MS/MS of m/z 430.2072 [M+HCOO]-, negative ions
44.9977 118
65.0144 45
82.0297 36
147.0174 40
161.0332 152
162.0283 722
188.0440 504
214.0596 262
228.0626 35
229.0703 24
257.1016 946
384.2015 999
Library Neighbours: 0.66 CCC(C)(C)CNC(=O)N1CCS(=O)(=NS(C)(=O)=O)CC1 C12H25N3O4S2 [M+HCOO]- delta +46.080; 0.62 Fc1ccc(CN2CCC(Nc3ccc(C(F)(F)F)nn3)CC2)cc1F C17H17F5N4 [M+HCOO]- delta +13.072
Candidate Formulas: C18H26F3N5O (+0.1 ppm), C14H32ClN5O5 (-0.5 ppm), C12H28FN7O6 (+1.3 ppm), C20H35NO2S2 (-5.0 ppm); 27 CHNOPSFCl formulas within 5 ppm
Formula: C18H26F3N5O
Fragments: 384.2015 C18H25F3N5O-, 257.1016 C11H12F3N4-, 214.0596 C9H7F3N3-, 188.0440 C7H5F3N3-, 162.0283 C5H3F3N3-
Smiles: C1CC(Nc2cc(C(F)(F)F)ncn2)CCN1CC(=O)N1CCCCCC1
Instrument: Orbitrap ID-X, MSn scans merged into one pseudo-MS2
Collision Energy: NCE 15/20/40/60 merged
